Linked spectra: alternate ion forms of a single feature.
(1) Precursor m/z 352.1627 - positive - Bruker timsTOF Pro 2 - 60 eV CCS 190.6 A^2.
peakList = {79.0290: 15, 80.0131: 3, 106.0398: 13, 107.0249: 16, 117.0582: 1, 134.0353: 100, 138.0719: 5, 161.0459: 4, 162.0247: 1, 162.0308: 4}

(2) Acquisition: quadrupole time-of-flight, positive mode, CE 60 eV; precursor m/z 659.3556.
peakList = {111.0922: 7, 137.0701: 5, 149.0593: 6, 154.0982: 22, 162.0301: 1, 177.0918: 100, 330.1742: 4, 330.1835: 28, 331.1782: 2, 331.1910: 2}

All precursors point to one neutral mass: 329.1735 from 352.1627 as [M+Na]+; 329.1742 from 659.3556 as [2M+H]+.
FORMULA: C18H23N3O3
FRAGMENTS: from the [M+Na]+ precursor, 162.0308 C10H5NNa+; 134.0353 C6H4N3O+; 106.0398 C5H4N3+
SMILES: Cc1nn(C)c(C)c1C(=O)NC(C)c1ccc2c(c1)OCCCO2
